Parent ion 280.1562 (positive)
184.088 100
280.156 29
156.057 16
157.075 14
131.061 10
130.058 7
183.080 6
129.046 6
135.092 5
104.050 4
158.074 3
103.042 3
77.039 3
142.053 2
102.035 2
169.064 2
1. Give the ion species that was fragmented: [M+H-H2O]+
2. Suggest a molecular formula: C16H19N5O
3. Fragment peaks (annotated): 184.088 C11H10N3+; 183.080 C11H9N3+; 158.074 C9H8N3+; 156.057 C9H6N3+; 135.092 C8H11N2+; 131.061 C8H7N2+; 104.050 C7H6N+; 103.042 C7H5N+
4. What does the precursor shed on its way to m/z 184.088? C5H8N2
5. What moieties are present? amide; tertiary amine; pyridine; pyrrolidine
6. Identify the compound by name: N-{[(2R,3S)-1-methyl-2-(pyridin-3-yl)pyrrolidin-3-yl]methyl}pyrazine-2-carboxamide
7. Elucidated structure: CN1CCC(CNC(=O)c2cnccn2)C1c1cccnc1
8. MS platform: Bruker timsTOF Pro 2
9. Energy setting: 20/40/60 eV combined
10. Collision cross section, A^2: 167.9
